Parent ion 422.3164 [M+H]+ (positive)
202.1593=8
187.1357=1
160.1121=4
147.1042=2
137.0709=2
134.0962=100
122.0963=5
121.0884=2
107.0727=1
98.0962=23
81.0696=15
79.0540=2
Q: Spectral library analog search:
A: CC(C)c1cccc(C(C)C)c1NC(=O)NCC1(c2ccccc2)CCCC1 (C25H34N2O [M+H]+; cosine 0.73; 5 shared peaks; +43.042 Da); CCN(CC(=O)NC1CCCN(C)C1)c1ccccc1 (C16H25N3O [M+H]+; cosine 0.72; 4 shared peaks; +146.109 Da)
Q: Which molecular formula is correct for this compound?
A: C27H39N3O
Q: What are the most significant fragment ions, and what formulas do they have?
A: 202.1593 C14H20N+; 160.1121 C11H14N+; 134.0962 C9H12N+; 122.0963 C8H12N+; 98.0962 C6H12N+; 81.0696 C6H9+
Q: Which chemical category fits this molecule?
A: Benzene and substituted derivatives / N-phenylureas
Q: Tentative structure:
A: CC(C)c1cccc(C(C)C)c1NC(=O)NCC1(c2ccc(N(C)C)cc2)CCCC1
Q: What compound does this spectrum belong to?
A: Nevanimibe
Q: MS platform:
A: Orbitrap ID-X
Q: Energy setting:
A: NCE 60
